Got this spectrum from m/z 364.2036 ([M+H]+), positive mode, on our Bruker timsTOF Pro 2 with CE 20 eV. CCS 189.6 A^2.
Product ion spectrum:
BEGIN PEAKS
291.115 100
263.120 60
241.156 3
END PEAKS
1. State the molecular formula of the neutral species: C19H26FN3O3
2. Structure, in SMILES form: CCN(CC(=O)NC(C)(C)C)C(=O)C1CC(=O)N(c2ccccc2F)C1
